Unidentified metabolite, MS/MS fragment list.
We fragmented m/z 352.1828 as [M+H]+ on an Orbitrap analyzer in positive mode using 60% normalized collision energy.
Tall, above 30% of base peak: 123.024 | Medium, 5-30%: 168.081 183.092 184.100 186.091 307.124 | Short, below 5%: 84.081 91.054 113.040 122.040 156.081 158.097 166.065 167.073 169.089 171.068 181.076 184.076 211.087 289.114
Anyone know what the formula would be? C21H22FN3O
Please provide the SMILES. CN(C)C1CCc2[nH]c3ccc(NC(=O)c4ccc(F)cc4)cc3c2C1
